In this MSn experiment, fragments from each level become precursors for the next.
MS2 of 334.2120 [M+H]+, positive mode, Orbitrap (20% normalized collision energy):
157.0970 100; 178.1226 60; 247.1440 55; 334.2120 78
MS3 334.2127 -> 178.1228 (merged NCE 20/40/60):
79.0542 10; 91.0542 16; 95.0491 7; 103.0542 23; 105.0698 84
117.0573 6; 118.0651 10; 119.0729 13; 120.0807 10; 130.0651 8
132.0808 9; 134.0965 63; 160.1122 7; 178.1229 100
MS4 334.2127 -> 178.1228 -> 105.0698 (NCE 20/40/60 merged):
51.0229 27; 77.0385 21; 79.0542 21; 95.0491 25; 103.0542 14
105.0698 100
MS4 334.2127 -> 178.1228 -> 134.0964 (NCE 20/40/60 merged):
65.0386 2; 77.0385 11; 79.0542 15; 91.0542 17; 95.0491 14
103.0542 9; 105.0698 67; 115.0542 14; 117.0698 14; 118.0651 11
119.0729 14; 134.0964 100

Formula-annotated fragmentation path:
C18H28N3O3+ -(C7H12N2O2)-> C11H16NO+ -(C3H7NO)-> C8H9+
C18H28N3O3+ -(C7H12N2O2)-> C11H16NO+ -(C2H4O)-> C9H12N+
Formula	C18H27N3O3
Smiles	O=C(NCCN1CCOCC1)N1CCCOC(c2ccccc2)C1
